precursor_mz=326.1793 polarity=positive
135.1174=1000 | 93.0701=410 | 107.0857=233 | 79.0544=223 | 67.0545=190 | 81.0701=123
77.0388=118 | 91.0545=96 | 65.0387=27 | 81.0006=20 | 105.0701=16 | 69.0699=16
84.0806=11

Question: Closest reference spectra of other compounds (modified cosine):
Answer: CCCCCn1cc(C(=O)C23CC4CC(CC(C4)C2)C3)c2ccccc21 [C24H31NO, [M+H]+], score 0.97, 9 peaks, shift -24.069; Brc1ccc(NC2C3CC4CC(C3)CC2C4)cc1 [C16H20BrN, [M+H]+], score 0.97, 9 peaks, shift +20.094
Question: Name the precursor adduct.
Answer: [M+H]+
Question: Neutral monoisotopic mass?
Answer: 325.1712
Question: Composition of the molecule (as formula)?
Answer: C17H27NO3S
Question: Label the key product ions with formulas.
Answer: 135.1174 C10H15+, 107.0857 C8H11+, 93.0701 C7H9+, 81.0701 C6H9+, 79.0544 C6H7+, 67.0545 C5H7+
Question: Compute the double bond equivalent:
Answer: 5
Question: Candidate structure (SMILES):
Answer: C1(C(=O)NCC2(CS(C)(=O)=O)CC2)C2CC3CC(C2)CC1C3
Question: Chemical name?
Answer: N-{[1-(methanesulfonylmethyl)cyclopropyl]methyl}adamantane-2-carboxamide
Question: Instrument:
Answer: Bruker timsTOF Pro 2
Question: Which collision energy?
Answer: 60 eV
Question: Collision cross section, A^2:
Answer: 174.4
